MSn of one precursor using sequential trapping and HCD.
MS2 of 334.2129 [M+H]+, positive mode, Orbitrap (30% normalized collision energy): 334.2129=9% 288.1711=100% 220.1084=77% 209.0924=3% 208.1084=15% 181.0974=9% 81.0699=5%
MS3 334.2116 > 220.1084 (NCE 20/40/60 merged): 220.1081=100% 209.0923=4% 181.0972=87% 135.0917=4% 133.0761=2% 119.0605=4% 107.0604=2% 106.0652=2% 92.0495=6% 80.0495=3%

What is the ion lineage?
C18H28N3O3+ -(C7H14O)-> C11H14N3O2+
Question: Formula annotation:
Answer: C18H27N3O3
Question: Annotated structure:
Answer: CCOC1(C)CCN(C(=O)c2cc(N3CCOCC3)ccn2)CC1
